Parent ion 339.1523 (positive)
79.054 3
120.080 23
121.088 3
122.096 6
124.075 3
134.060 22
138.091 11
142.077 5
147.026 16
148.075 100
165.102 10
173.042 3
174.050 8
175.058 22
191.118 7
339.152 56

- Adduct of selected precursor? [M+H]+
- Proposed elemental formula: C20H22N2OS
- Formula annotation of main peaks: 191.118 C11H15N2O+; 175.058 C11H11S+; 174.050 C11H10S+; 165.102 C9H13N2O+; 148.075 C9H10NO+; 147.026 C9H7S+; 134.060 C8H8NO+; 120.080 C8H10N+
- Structure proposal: CC(Cc1csc2ccccc12)NC(=O)c1cccc(N(C)C)c1
- What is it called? N-[1-(1-Benzothiophen-3-yl)propan-2-yl]-3-(dimethylamino)benzamide
- Which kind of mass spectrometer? Orbitrap ID-X
- CE: NCE 20/30/60 merged
